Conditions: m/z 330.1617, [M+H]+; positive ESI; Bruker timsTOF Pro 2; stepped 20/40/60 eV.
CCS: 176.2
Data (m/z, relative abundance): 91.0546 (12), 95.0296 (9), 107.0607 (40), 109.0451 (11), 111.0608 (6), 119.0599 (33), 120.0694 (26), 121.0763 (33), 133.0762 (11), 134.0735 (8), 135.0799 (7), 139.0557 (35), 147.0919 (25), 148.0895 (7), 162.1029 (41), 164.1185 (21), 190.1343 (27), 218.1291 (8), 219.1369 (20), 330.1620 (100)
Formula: C18H20FN3O2
Groups: amide, benzene ring, piperidine, pyrimidine, aryl fluoride
Name: 2-(2-fluorophenoxy)-1-[4-(pyrimidin-4-yl)piperidin-1-yl]propan-1-one
Smiles: CC(Oc1ccccc1F)C(=O)N1CCC(c2ccncn2)CC1
